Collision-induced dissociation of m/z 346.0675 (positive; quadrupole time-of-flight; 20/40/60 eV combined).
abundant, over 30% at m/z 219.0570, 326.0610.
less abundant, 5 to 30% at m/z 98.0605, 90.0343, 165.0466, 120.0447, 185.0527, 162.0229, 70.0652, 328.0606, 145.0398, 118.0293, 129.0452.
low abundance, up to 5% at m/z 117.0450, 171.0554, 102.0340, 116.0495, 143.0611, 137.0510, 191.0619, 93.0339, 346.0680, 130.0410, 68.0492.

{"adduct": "[M+H]+", "formula": "C13H13F2N3O4S", "smiles": "CN1CCC(c2nc(-c3ccccc3OC(F)F)no2)S1(=O)=O"}
